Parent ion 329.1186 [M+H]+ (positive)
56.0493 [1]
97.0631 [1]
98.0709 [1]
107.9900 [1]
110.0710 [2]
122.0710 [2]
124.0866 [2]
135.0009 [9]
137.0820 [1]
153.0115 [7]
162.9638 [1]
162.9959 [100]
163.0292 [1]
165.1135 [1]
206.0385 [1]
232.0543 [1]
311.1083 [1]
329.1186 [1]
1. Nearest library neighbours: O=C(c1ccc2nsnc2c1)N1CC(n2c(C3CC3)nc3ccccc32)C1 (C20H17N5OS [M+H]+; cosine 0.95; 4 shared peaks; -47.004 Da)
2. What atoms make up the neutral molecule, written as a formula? C15H16N6OS
3. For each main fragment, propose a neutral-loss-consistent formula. 162.9959 C7H3N2OS+, 135.0009 C6H3N2S+
4. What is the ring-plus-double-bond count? 11
5. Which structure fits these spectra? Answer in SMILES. Cn1ccnc1N1CCN(C(=O)c2ccc3nsnc3c2)CC1
6. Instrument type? Orbitrap ID-X
7. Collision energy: 60% (normalized)
